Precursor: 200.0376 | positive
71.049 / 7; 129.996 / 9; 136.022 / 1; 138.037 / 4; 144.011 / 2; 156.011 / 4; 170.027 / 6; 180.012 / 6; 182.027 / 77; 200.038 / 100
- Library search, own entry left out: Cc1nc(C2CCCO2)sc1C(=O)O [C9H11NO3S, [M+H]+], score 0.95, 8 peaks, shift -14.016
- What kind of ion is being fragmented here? [M+H]+
- Formulas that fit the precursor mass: C8H9NO3S (0.0 ppm), C6H3F2N5O (-1.2 ppm), C9H2FN5 (+4.5 ppm); 5 CHNOPSFCl formulas within 5 ppm
- Chemical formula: C8H9NO3S
- PRECURSOR_FORMULA: C8H10NO3S+
- Observed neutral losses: H2O (water) to 182.027; CH2O (formaldehyde) to 170.027
- Please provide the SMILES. O=C(O)c1cnc(C2CCCO2)s1
- Instrument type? Orbitrap ID-X
- Which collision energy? NCE 20
